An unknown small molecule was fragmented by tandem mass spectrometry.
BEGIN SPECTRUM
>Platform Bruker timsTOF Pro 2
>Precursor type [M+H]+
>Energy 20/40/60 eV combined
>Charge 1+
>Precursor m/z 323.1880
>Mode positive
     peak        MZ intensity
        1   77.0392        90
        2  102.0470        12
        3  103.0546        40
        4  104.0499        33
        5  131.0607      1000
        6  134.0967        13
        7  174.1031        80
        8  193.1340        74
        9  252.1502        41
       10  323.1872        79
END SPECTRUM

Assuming [M+H]+, what neutral mass results? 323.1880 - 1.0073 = 322.1807 Da.
Exam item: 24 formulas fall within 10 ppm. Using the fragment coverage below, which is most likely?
C16H23FN4O2 +0.7 ppm, 97%
C19H22N4O +4.2 ppm, 100%
C16H26N4OS -6.2 ppm, 97%
Result: C19H22N4O (+4.2 ppm, RDBE 11). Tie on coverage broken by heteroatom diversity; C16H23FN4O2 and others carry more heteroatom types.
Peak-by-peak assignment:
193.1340 C11H17N2O+, loss of C8H6N2
174.1031 C10H12N3+, loss of C9H11NO
131.0607 C8H7N2+, loss of C11H16N2O
103.0546 C8H7+, loss of C11H16N4O
77.0392 C6H5+, loss of C13H18N4O; phenyl
Annotation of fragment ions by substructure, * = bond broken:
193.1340 *N(C)CC(=O)Nc1ccccc1CC
174.1031 *CN(C)Cc1ccc2cn[nH]c2c1
131.0607 *Cc1ccc2cn[nH]c2c1
103.0546 *c1ccccc1CC
Structure: CCc1ccccc1NC(=O)CN(C)Cc1ccc2cn[nH]c2c1 (C19H22N4O).
